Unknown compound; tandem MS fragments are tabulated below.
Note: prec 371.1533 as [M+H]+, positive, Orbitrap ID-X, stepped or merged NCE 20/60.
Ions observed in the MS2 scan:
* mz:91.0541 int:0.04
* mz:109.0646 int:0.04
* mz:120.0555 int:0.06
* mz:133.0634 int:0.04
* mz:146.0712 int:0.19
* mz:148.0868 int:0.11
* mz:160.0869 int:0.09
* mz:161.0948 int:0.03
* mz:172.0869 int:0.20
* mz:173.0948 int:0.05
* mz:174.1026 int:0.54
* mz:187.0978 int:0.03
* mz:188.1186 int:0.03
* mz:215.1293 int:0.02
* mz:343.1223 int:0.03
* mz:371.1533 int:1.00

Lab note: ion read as [M+H]+, so M = 371.1533 - 1.0073 = 370.1460 Da.
Taking C19H22N4O2S from the 43 candidates at 5 ppm (-0.9 ppm error, RDBE 11).
Given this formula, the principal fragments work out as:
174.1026 C10H12N3+, loss of C9H11NO2S
173.0948 C10H11N3+, loss of C9H12NO2S
172.0869 C10H10N3+, loss of C9H13NO2S
160.0869 C9H10N3+, loss of C10H13NO2S
148.0868 C8H10N3+, loss of C11H13NO2S
146.0712 C8H8N3+, loss of C11H15NO2S
120.0555 C6H6N3+, loss of C13H17NO2S
Fragmentation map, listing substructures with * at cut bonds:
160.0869 *C(*)c1nc2cccnc2n1CC
148.0868 *c1nc2cccnc2n1CC
146.0712 *c1nc2cccnc2n1CC
120.0555 *c1nc2cccnc2n1*
On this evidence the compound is 3-{3-ETHYL-3H-IMIDAZO[4,5-B]PYRIDIN-2-YL}-1-(3-METHYLBENZENESULFONYL)PYRROLIDINE (C19H22N4O2S), SMILES CCn1c(C2CCN(S(=O)(=O)c3cccc(C)c3)C2)nc2cccnc21.
Note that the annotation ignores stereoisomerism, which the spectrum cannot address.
